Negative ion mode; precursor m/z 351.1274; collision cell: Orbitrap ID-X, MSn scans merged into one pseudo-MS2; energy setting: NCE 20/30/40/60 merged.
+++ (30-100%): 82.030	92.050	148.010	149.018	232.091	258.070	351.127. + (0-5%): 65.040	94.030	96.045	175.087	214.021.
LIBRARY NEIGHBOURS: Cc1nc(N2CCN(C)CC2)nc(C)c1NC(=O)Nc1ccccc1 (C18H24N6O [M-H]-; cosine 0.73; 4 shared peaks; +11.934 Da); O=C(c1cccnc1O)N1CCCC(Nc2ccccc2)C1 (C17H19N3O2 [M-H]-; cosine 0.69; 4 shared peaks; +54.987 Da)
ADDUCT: [M-H]-
FORMULA: C19H20N4OS
SMILES: O=C(CN1CCN(c2nc3ccccc3s2)CC1)Nc1ccccc1
